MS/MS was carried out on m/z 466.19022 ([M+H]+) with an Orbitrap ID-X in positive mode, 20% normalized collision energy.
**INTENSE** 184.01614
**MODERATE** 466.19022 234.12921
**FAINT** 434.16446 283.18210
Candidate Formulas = C23H29ClFN3O4 (-0.3 ppm), C15H29FN9O3PS (-1.4 ppm), C13H32N5O11P (-1.4 ppm); 107 CHNOPSFCl formulas within 5 ppm
Formula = C23H29ClFN3O4
Precursor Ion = C23H30ClFN3O4+
Fragments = 234.12921 C14H17FNO+, 184.01614 C8H7ClNO2+
Smiles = COc1cc(N)c(Cl)cc1C(=O)NC1CCN(CCCOc2ccc(F)cc2)CC1OC
Name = cisapride
